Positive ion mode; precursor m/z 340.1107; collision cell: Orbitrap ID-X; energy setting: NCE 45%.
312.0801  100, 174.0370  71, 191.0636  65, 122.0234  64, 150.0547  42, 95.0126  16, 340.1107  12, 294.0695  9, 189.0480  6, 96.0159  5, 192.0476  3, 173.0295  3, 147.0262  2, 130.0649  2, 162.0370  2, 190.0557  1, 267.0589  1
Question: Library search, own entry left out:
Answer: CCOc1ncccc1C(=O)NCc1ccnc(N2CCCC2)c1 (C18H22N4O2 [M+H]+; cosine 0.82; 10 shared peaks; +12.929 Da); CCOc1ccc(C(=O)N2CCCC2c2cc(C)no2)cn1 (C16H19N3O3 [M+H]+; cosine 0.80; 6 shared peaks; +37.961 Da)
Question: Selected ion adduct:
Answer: [M+H]+
Question: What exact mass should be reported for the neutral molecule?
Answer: 339.1041
Question: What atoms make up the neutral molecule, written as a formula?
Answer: C18H17N3O2S
Question: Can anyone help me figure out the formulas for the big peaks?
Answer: 312.0801 C16H14N3O2S+, 294.0695 C16H12N3OS+, 191.0636 C10H11N2S+, 189.0480 C10H9N2S+, 174.0370 C10H8NS+, 150.0547 C8H8NO2+, 122.0234 C6H4NO2+
Question: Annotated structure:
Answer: CCOc1ccc(C(=O)NCc2cncc(-c3cccs3)c2)cn1
